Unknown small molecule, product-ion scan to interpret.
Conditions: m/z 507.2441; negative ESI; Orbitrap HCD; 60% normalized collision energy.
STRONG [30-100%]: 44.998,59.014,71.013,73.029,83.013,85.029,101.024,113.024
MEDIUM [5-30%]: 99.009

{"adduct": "[M+HCOO]-", "neutral_mass": "462.2465", "fragments": "101.024 C4H5O3-; 85.029 C4H5O2-; 71.013 C3H3O2-; 59.014 C2H3O2-; 44.998 CHO2-", "formula": "C22H38O10", "rdbe": "4", "groups": "alcohol, glycoside", "smiles": "CC1OC(OCC2OC(OCC3CCC4CC3C4(C)C)C(O)C(O)C2O)C(O)C(O)C1O"}
